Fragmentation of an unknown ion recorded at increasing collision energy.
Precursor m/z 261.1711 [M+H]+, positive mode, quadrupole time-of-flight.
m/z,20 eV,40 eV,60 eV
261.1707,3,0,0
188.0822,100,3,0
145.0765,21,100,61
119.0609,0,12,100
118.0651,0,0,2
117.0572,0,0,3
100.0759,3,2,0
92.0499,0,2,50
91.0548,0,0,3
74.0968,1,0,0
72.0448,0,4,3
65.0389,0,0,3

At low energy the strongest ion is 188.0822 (C10H10N3O+), but at high energy 119.0609 (C7H7N2+) outgrows it.
Which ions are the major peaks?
188.0822 C10H10N3O+; 145.0765 C9H9N2+; 119.0609 C7H7N2+
Formula:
C14H20N4O
Top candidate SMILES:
CCN(CC)C(=O)NCc1cn2cccc(C)c2n1
